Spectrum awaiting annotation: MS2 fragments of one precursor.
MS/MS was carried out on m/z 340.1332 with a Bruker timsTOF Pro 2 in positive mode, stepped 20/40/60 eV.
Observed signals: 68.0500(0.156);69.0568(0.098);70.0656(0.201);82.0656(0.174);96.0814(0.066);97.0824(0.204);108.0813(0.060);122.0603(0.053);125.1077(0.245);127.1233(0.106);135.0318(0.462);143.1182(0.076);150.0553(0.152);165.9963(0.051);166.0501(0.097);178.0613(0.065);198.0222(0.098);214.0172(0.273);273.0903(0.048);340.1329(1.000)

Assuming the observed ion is [M+H]+, M is 340.1332 - 1.0073 = 339.1259 Da.
Mass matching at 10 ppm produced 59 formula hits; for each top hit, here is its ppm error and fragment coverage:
C13H15F2N7O2 +1.2 ppm, 81%
C15H21N3O4S +1.9 ppm, 87%
C10H16F3N7O3 -2.2 ppm, 69%
C9H22N7O3PS +4.9 ppm, 74%
C15H21N3O4S accounts for m/z 165.9963 as C7H4NO2S+, something the runner-up C13H15F2N7O2 cannot do.
The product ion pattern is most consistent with C15H21N3O4S (mass error +1.9 ppm, RDBE 7).
My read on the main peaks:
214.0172 C8H8NO4S+, loss of C7H14N2
135.0318 C7H5NO2+, loss of C8H17N2O2S
125.1077 C7H13N2+, loss of C8H9NO4S
82.0656 C5H8N+, loss of C10H14N2O4S
70.0656 C4H8N+, loss of C11H14N2O4S; pyrrolinium (proline/pyrrolidine immonium)
Fragment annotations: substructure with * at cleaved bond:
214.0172 *S(=O)(=O)c1ccc(NC(=O)OC)cc1
135.0318 *OC(=O)Nc1ccc(*)cc1
125.1077 *N(C1CC1)C1CCNC1
70.0656 *C1CCNC1
Pretty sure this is methyl N-{4-[cyclopropyl(pyrrolidin-3-yl)sulfamoyl]phenyl}carbamate, C15H21N3O4S, SMILES O(C)C(=O)Nc1ccc(S(=O)(=O)N(C2CC2)C2CCNC2)cc1.
